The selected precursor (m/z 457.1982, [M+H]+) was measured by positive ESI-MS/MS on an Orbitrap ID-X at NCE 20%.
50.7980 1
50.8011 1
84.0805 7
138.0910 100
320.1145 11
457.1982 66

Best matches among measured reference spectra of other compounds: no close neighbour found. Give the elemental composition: C25H24N6O3. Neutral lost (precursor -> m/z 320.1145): C8H11NO. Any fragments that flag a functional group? 84.0805 = tetrahydropyridinium (piperidine type). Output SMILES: C=CC(=O)N1CCCC(n2c(=O)n(-c3ccc(Oc4ccccc4)cc3)c3c(N)ncnc32)C1.
